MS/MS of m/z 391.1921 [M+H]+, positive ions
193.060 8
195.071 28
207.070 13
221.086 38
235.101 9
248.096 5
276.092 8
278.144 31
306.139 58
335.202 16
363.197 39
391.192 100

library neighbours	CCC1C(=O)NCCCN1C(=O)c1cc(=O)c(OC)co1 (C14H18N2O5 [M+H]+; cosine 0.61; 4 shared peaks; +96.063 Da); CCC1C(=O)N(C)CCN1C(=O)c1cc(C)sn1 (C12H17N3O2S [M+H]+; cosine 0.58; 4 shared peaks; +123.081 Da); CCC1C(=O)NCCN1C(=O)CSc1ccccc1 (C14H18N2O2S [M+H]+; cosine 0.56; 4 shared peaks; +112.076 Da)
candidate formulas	C13H29F3N6S2 (+0.3 ppm), C18H26N6O2S (+2.6 ppm), C25H26O4 (+4.4 ppm), C17H33F3O2S2 (-6.6 ppm), C17H25F3N4O3 (-7.8 ppm); 94 CHNOPSFCl formulas within 10 ppm
formula	C18H26N6O2S
neutral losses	CO (carbon monoxide) to 363.197
smiles	CCC1C(=O)NCCN1c1nc2c(c(N3CCNC(=O)C3CC)n1)SCC2
instrument	Bruker timsTOF Pro 2
collision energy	stepped 20/40/60 eV
ccs	197.1
